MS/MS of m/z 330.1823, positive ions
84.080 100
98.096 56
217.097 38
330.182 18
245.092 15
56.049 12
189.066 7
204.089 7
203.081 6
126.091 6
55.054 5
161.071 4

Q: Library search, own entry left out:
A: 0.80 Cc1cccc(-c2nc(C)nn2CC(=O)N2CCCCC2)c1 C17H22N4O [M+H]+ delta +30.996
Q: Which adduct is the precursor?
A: [M+H]+
Q: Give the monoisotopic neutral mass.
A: 329.1739
Q: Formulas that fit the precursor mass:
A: C15H24FN3O4 (-0.2 ppm), C10H25ClFN7O2 (+2.4 ppm), C18H23N3O3 (+3.3 ppm), C16H20FN7 (-4.2 ppm), C10H28ClN7OS (-4.4 ppm); 17 CHNOPSFCl formulas within 5 ppm
Q: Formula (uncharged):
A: C18H23N3O3
Q: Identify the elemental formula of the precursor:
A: C18H24N3O3+
Q: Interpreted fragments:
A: 217.097 C12H13N2O2+, 98.096 C6H12N+, 84.080 C5H10N+
Q: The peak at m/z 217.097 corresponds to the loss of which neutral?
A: C6H11NO
Q: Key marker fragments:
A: 84.080 = tetrahydropyridinium (piperidine type)
Q: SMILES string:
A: CCc1nc2cc3c(cc2n1CC(=O)N1CCCCC1)OCCO3
Q: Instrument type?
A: Orbitrap ID-X
Q: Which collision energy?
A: NCE 60%
